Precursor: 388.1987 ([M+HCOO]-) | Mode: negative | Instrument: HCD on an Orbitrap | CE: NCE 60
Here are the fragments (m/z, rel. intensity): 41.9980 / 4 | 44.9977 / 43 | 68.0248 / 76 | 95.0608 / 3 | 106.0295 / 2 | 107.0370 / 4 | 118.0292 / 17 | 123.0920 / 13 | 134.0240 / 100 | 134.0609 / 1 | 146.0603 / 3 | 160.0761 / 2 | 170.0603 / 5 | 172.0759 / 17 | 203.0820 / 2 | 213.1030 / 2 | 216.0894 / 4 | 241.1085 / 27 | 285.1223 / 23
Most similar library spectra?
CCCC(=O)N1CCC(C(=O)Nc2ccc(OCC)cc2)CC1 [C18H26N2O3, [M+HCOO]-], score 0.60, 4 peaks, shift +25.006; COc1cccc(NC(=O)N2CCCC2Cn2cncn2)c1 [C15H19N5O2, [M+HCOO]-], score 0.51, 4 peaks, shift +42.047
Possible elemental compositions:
C15H29ClF3N3 (+0.8 ppm), C18H25N5O2 (-1.0 ppm), C15H31F2NO3S (+3.6 ppm); 15 CHNOPSFCl formulas within 5 ppm
Neutral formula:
C18H25N5O2
Class-specific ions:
41.9980 = cyanate
Structure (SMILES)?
CCCCOc1ccc(NC(=O)N2CCC(n3ccnn3)CC2)cc1
